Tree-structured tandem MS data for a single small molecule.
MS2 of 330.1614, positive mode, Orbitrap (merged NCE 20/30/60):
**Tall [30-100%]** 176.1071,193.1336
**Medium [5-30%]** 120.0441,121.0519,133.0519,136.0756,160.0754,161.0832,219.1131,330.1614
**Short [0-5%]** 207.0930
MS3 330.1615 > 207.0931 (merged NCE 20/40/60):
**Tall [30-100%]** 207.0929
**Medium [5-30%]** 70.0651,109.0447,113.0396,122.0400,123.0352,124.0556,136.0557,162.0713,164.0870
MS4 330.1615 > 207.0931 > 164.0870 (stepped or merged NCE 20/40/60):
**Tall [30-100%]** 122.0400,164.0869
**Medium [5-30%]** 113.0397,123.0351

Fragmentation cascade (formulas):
C18H21FN3O2+ -(C7H9NO)-> C11H12FN2O+ -(CHNO)-> C10H11FN+
{"adduct": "[M+H]+", "formula": "C18H20FN3O2", "smiles": "COc1ccccc1N1CCC(NC(=O)Nc2cccc(F)c2)C1"}
